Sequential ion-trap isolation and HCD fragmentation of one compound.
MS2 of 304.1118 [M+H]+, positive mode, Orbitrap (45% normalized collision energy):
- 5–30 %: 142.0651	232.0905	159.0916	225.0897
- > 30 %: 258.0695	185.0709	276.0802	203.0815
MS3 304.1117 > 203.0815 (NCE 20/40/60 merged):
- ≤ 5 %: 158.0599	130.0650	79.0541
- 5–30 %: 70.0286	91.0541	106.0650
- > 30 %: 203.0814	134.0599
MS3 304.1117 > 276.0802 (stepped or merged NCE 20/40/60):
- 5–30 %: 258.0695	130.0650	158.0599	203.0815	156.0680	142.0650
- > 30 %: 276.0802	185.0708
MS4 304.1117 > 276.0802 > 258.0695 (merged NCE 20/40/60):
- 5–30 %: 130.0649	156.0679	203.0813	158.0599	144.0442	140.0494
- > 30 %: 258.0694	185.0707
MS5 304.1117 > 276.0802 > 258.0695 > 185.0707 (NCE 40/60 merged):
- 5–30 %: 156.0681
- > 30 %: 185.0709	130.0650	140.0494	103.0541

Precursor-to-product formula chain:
C15H18N3O2S+ -(C2H4)-> C13H14N3O2S+ -(H2O)-> C13H12N3OS+
formula: C15H17N3O2S
smiles: c1(Nc2ccccc2C)nc(SC)ncc1C(=O)OCC
